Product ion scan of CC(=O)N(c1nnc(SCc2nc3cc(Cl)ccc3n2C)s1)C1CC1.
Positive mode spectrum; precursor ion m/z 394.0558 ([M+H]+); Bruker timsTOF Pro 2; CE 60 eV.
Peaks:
<masses>179.0380 144.0685 211.0099 166.0298 165.0218 164.0141 137.0030 143.0612</masses>
<heights>1.00 0.14 0.11 0.08 0.07 0.07 0.07 0.06</heights>
<assignment>"" "C9H8N2+" "C9H8ClN2S+" "" "C8H6ClN2+" "" "" "C9H7N2+"</assignment>
